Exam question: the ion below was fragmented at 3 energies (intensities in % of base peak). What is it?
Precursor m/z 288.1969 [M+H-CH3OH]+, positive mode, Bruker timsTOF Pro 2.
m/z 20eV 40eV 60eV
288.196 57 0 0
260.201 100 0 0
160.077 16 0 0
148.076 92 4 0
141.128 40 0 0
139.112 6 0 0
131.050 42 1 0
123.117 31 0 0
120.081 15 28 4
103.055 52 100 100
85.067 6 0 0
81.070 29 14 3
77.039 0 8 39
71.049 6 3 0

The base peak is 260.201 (C17H26NO+) when the collision energy is low and 103.055 (C8H7+) when it is high.
Q: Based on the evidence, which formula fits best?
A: C19H29NO3
Q: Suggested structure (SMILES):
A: COC(C)(C(=O)NCC1CCCOC1C(C)C)c1ccccc1
